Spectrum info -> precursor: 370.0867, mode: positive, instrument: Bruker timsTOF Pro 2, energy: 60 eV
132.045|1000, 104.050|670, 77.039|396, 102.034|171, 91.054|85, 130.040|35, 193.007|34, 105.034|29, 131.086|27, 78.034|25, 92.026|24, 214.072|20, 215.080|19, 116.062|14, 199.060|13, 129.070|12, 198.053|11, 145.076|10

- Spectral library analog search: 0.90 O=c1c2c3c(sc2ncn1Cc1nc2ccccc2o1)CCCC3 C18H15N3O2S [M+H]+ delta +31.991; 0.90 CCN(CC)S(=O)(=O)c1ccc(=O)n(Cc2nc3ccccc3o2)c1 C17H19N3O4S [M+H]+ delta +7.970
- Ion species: [M+H]+
- Best-fit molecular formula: C18H15N3O4S
- Can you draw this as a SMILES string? CCOC(=O)c1sc2ncn(Cc3nc4ccccc4o3)c(=O)c2c1C
